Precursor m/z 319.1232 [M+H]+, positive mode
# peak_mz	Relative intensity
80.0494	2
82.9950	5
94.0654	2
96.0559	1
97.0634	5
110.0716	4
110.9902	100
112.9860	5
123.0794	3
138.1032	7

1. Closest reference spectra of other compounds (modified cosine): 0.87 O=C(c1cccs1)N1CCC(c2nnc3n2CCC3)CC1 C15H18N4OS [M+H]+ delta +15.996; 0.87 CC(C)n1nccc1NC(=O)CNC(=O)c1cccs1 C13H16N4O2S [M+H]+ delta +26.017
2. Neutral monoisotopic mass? 318.1150
3. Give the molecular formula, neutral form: C15H18N4O2S
4. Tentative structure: CN(CC(=O)Nc1cc(C2CC2)nn1C)C(=O)c1cccs1
5. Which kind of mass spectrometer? Bruker timsTOF Pro 2
6. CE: 60 eV
7. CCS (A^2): 176.7
